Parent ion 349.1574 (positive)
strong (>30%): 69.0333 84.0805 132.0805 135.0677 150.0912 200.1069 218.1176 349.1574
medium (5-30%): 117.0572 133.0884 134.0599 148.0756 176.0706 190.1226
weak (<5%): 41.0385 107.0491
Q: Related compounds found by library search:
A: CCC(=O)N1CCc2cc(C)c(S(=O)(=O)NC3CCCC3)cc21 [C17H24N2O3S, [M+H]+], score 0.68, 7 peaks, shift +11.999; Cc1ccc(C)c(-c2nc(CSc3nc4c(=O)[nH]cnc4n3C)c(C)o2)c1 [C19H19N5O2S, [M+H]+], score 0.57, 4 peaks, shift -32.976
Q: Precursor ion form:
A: [M+H]+
Q: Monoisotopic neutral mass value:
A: 348.1508
Q: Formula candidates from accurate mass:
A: C12H27Cl2FN4O2 (+1.8 ppm), C18H24N2O3S (-1.8 ppm), C18H21F5O (-3.3 ppm); 35 CHNOPSFCl formulas within 5 ppm
Q: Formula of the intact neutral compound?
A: C18H24N2O3S
Q: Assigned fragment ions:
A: 200.1069 C13H14NO+, 133.0884 C9H11N+, 132.0805 C9H10N+, 84.0805 C5H10N+, 69.0333 C4H5O+, 41.0385 C3H5+
Q: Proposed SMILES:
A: Cc1cc2c(cc1S(=O)(=O)N1CCCCC1)N(C(=O)C1CC1)CC2
Q: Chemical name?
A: 1-CYCLOPROPANECARBONYL-5-METHYL-6-(PIPERIDINE-1-SULFONYL)-2,3-DIHYDRO-1H-INDOLE
Q: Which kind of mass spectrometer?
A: Orbitrap ID-X, MSn scans merged into one pseudo-MS2
Q: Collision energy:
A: merged NCE 20/30/40/60
